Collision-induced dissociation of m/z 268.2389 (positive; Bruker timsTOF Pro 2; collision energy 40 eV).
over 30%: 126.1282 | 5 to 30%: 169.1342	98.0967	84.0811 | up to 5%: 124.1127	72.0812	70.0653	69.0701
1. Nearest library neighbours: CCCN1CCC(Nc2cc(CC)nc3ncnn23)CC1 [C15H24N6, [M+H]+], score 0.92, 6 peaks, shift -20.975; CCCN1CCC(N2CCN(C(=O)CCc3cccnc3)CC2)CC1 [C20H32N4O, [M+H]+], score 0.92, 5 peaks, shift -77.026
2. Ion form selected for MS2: [M+H]+
3. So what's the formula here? C15H29N3O
4. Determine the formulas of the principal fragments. 126.1282 C8H16N+, 98.0967 C6H12N+, 84.0811 C5H10N+
5. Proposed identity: 3-(hex-5-en-3-yl)-1-(1-propylpiperidin-4-yl)urea
6. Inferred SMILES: C=CCC(CC)NC(=O)NC1CCN(CCC)CC1
